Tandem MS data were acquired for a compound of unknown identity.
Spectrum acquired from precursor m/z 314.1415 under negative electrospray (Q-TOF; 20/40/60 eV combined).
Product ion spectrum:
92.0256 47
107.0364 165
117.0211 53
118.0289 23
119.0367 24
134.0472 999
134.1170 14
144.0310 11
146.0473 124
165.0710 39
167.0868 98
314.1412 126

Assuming [M-H]-, what neutral mass results? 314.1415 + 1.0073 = 315.1488 Da.
Tolerance 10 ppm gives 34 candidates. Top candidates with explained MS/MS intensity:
C19H17N5 +1.2 ppm, 98%
C16H18FN5O -2.4 ppm, 99%
C11H21N7O2S +3.3 ppm, 93%
C12H22N5O3P +8.7 ppm, 99%
C16H21N5S -9.5 ppm, 98%
Rather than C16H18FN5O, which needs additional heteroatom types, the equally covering C19H17N5 is selected (+1.2 ppm, RDBE 14).
Major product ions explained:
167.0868 C13H11-, loss of C6H5N5
165.0710 C13H9-, loss of C6H7N5
146.0473 C6H4N5-, loss of C13H12
134.0472 C5H4N5-, loss of C14H12; deprotonated adenine
117.0211 C5HN4-, loss of C14H15N
Final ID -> c1ccc(C(CNc2ncnc3nc[nH]c23)c2ccccc2)cc1 | C19H17N5
